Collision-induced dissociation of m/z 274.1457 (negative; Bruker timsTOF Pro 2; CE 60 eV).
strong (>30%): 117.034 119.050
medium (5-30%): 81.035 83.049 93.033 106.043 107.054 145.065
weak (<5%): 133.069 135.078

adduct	[M-H]-
candidate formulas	C13H22FNO4 (-1.1 ppm), C16H21NO3 (+3.0 ppm), C11H22ClN5O (+6.1 ppm), C11H21F4NO2 (+7.8 ppm); 10 CHNOPSFCl formulas within 10 ppm
formula	C16H21NO3
smiles	c12ccccc1OCC2C(C)NC(=O)C1(O)CCCC1
